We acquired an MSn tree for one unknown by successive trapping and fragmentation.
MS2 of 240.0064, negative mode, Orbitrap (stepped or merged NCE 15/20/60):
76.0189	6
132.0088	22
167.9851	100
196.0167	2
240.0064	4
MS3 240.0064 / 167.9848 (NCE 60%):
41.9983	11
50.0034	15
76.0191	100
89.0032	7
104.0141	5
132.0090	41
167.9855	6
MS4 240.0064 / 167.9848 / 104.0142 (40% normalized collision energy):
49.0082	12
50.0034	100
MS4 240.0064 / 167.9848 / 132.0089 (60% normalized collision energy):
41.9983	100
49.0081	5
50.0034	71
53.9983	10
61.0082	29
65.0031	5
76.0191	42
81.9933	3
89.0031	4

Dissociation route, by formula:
C10H7ClNO4-, minus C3H4O2 gives C7H3ClNO2-, minus CHClO gives C6H2NO-
C10H7ClNO4-, minus C3H4O2 gives C7H3ClNO2-, minus ClH gives C7H2NO2-
Determine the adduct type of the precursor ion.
[M-H]-
Proposed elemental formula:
C10H8ClNO4
Candidate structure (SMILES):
c1c(Cl)ccc2c1oc(=O)n2CCC(=O)O
